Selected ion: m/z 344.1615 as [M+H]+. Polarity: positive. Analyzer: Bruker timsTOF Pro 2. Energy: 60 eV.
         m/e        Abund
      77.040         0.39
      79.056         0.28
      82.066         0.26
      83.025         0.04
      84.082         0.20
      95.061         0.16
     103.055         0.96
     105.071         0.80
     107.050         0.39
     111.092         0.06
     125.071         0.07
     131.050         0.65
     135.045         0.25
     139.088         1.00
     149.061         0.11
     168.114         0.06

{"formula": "C18H21N3O4", "smiles": "Cc1noc(C2CCCN(C(=O)CCc3ccc(C(=O)O)cc3)C2)n1"}
